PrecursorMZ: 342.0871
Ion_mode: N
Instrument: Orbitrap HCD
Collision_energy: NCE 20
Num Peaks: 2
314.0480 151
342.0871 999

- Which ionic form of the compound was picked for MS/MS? [M-H]-
- Molecular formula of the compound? C20H13N3O3
